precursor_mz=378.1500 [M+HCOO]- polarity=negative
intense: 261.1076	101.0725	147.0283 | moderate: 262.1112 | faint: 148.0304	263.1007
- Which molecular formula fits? C17H23N3O2S
- Note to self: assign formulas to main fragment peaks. 261.1076 C14H17N2OS-, 147.0283 C9H7S-, 101.0725 C4H9N2O-
- RDB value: 8
- Putative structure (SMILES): C(=O)(NCCc1csc2ccccc12)C(C)(C)NC(=O)NCC
- Any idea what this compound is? N-[2-(1-benzothiophen-3-yl)ethyl]-2-[(ethylcarbamoyl)amino]-2-methylpropanamide
- Instrument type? Bruker timsTOF Pro 2
- CE: 40 eV
- Collision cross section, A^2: 191.9
